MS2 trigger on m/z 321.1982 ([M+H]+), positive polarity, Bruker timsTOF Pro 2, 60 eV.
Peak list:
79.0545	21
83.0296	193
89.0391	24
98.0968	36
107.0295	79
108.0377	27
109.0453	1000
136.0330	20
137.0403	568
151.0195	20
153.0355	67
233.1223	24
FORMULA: C18H25FN2O2
SMILES: C(OCc1cc(C(=O)N2CCCCC2CN)ccc1F)C1CC1
